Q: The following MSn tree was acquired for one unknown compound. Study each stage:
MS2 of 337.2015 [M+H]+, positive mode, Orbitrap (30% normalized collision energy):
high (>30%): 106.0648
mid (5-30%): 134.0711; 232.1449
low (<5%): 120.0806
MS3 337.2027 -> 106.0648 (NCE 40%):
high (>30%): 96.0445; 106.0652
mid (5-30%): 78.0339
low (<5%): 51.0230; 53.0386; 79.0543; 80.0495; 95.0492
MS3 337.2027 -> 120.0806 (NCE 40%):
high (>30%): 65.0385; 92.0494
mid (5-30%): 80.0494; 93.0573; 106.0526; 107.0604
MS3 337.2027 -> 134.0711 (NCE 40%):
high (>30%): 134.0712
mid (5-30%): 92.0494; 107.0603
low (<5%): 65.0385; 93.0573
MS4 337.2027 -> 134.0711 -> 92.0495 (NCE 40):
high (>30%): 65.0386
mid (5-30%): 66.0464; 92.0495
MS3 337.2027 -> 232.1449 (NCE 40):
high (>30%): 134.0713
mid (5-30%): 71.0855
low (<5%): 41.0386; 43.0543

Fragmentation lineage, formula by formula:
C20H25N4O+ -(C13H17N3O)-> C7H8N+
C20H25N4O+ -(C13H17NO)-> C7H8N3+ -(CH2N2)-> C6H6N+
C20H25N4O+ -(C7H7N)-> C13H18N3O+
Question: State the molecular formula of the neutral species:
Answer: C20H24N4O
Question: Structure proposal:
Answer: CCC(CC)C(=O)Nc1nc2ccccc2n1CCc1ccccn1
